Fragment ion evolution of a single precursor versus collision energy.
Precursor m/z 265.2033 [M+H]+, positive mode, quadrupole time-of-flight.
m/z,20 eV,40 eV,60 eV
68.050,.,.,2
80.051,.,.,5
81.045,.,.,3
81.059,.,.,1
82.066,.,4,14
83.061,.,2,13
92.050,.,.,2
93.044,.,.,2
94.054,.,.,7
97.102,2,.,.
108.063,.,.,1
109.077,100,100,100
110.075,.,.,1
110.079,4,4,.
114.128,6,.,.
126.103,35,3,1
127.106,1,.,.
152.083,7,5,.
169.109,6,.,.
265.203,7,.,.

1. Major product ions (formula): 126.103 C6H12N3+; 109.077 C6H9N2+; 83.061 C4H7N2+; 82.066 C5H8N+
2. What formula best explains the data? C14H24N4O
3. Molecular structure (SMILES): Cn1cc(CCNC(=O)NC2CCCCCC2)cn1
